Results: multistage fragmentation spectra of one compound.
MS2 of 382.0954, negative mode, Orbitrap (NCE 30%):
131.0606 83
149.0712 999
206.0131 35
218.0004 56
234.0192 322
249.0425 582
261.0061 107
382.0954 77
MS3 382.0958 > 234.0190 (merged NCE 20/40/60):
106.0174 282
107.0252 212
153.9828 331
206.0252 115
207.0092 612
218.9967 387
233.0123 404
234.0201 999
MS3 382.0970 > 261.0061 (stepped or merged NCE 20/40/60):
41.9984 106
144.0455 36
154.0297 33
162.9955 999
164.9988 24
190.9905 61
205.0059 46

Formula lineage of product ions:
C20H17ClN3O3- -(C8H11N)-> C12H6ClN2O3-
Question: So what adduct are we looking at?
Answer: [M-H]-
Question: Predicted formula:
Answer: C20H18ClN3O3
Question: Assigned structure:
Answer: COc1ccc(-c2ccc(C=NNC(=O)CNc3ccccc3)o2)cc1Cl
